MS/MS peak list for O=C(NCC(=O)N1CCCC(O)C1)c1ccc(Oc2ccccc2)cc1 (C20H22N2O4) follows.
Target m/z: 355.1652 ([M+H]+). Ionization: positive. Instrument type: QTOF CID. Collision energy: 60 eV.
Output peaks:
| m/z | rel. int. |
|---|---|
| 84.0809 | 27 |
| 102.0915 | 10 |
| 115.0547 | 54 |
| 121.0287 | 3 |
| 141.0706 | 100 |
| 168.0578 | 6 |
| 169.0650 | 8 |
| 197.0606 | 68 |
